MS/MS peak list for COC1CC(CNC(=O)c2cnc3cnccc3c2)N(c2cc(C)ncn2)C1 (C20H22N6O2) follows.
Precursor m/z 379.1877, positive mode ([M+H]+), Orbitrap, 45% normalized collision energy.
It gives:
174.103  100 C10H12N3+
157.040  60 C9H5N2O+
206.129  48 C11H16N3O+
166.098  21 C8H12N3O+
110.071  14 C5H8N3+
134.071  13 C7H8N3+
82.065  9 C5H8N+
174.067  7 C9H8N3O+
379.188  6 C20H23N6O2+
147.055  5 C8H7N2O+
122.071  5 C6H8N3+
161.095  5 C9H11N3+
